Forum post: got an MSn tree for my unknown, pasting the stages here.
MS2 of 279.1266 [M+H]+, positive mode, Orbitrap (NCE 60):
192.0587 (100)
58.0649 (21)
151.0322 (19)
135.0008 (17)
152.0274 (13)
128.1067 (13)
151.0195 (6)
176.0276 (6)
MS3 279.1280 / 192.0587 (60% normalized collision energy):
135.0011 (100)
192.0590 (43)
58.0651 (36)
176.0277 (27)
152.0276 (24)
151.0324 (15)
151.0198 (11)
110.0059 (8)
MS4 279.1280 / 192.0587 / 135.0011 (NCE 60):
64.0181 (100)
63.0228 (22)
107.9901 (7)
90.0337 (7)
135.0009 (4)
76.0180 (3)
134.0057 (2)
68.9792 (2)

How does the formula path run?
C13H19N4OS+, minus C4H9NO gives C9H10N3S+, minus C3H7N gives C6H3N2S+
Which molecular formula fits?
C13H18N4OS
Write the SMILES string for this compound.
CC(CN1CCOCC1)Nc1ncnc2sccc12
